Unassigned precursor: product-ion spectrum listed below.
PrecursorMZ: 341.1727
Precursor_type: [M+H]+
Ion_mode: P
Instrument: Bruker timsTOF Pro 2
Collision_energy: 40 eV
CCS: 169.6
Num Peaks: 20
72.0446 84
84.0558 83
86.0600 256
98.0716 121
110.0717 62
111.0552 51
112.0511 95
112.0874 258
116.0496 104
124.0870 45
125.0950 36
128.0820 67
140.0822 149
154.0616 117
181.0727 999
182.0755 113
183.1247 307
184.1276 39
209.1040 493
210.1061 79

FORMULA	C17H20N6O2
SMILES	n1ncn(CC)c1C1CN(C(=O)NCc2cccc(C#N)c2)CCO1
